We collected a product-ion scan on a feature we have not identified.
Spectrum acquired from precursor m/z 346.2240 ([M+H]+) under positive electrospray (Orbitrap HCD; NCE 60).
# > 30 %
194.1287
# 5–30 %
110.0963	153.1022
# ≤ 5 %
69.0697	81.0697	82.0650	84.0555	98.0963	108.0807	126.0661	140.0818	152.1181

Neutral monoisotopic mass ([M+H]+): 346.2240 - 1.0073 = 345.2167 Da
Formula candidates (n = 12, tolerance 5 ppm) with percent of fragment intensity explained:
C9H29FN9O2P +0.4 ppm, 71%
C18H27N5O2 +0.7 ppm, 100%
C15H28FN5O3 -2.6 ppm, 100%
C13H28ClN9 +3.2 ppm, 93%
C16H32N3O3P -4.1 ppm, 100%
Rather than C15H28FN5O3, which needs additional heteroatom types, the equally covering C18H27N5O2 is selected (+0.7 ppm, RDBE 8).
So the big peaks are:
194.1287 C10H16N3O+, loss of C8H12N2O
153.1022 C8H13N2O+, loss of C10H15N3O
110.0963 C7H12N+, loss of C11H16N4O2
82.0650 C5H8N+, loss of C13H20N4O2
69.0697 C5H9+, loss of C13H19N5O2
Putative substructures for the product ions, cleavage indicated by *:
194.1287 *CC1CCN(Cc2noc(C)n2)CC1
153.1022 *Oc1ccc(C(C)(C)C)nn1
110.0963 *CC1CCN(C*)CC1
82.0650 *C1CCN(*)CC1
Confirmed: c1(CN2CCC(COc3ccc(C(C)(C)C)nn3)CC2)noc(C)n1 (C18H27N5O2).
